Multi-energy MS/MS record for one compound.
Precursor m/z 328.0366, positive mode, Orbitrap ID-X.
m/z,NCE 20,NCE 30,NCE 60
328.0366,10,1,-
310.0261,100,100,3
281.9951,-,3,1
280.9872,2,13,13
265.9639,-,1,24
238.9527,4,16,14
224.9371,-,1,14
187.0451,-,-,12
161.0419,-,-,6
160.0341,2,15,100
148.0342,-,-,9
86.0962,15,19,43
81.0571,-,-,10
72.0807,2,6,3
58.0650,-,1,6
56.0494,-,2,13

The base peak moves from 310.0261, C14H17BrNS+, at the lowest energy to 160.0341, C10H8S+, at the highest.
Q: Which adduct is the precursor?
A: [M+H]+
Q: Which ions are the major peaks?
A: 310.0261 C14H17BrNS+, 280.9872 C12H12BrNS+, 265.9639 C11H9BrNS+, 238.9527 C10H8BrS+, 224.9371 C9H6BrS+, 160.0341 C10H8S+, 86.0962 C5H12N+, 56.0494 C3H6N+
Q: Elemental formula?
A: C14H18BrNOS
Q: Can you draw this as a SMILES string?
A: CCN(CC)CC(O)c1cc2cc(Br)ccc2s1
Q: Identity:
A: 1-(5-bromo-1-benzothien-2-yl)-2-(diethylamino)ethanol
